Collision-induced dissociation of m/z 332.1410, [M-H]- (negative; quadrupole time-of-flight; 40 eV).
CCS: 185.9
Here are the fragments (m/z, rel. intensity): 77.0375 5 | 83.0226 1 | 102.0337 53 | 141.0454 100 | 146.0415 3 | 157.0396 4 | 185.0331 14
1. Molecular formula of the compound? C20H19N3O2
2. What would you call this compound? 4-cyano-N-[2-oxo-2-(2-phenylpyrrolidin-1-yl)ethyl]benzamide
3. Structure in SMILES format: O=C(CNC(=O)c1ccc(C#N)cc1)N1CCCC1c1ccccc1
